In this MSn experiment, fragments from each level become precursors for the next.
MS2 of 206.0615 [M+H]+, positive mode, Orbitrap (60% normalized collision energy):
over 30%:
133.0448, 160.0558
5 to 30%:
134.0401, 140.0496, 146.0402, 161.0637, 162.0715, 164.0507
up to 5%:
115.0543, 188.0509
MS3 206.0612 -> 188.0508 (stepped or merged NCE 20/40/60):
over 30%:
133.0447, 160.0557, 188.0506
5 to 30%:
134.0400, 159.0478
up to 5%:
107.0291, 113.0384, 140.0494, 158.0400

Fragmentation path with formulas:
C11H9FNO2+ -(H2O)-> C11H7FNO+
1. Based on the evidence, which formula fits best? C11H8FNO2
2. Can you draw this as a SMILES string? Cc1nc2cc(F)ccc2cc1C(=O)O
